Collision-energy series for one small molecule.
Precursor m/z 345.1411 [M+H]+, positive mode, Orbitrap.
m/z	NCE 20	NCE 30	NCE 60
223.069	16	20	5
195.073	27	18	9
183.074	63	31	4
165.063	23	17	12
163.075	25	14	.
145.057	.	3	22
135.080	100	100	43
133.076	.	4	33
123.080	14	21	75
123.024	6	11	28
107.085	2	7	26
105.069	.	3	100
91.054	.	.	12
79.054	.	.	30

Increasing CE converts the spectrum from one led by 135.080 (C9H11O+) to one led by 105.069 (C8H9+).
- Assigned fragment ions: 223.069 C8H10F3N2O2+; 195.073 C7H10F3N2O+; 183.074 C6H10F3N2O+; 165.063 C6H8F3N2+; 163.075 C10H11O2+; 145.057 C6H7F2N2+; 135.080 C9H11O+; 123.080 C8H11O+
- Chemical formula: C16H19F3N2O3
- Write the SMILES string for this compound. CCC1=NN(C(=O)COc2cc(C)cc(C)c2)C(O)(C(F)(F)F)C1
- Name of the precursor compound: 1-[(3,5-dimethylphenoxy)acetyl]-3-ethyl-5-(trifluoromethyl)-4,5-dihydro-1H-pyrazol-5-ol
